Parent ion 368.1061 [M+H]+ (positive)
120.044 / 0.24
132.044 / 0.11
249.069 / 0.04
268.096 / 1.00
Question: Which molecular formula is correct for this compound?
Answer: C19H17N3O3S
Question: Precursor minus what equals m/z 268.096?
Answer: C3H4N2S
Question: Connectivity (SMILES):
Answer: COc1cccc(C=Nc2ccccc2C(=O)Nc2nccs2)c1OC
Question: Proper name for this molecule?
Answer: 2-[(2,3-dimethoxybenzylidene)amino]-N-(1,3-thiazol-2-yl)benzamide
Question: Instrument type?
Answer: Orbitrap ID-X
Question: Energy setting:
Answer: 30% (normalized)
